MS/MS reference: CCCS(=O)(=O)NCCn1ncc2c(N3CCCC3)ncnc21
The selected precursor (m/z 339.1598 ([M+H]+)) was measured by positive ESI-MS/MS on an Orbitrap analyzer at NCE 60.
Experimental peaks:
44.0493:3 = C2H6N+
148.0614:6 = C6H6N5+
174.0774:4 = C8H8N5+
190.1086:100 = C9H12N5+
202.1088:59 = C10H12N5+
203.1166:6 = C10H13N5+
216.1245:7 = C11H14N5+
231.1355:2 = C11H15N6+
233.1511:4 = C11H17N6+
339.1604:3 = C14H23N6O2S+
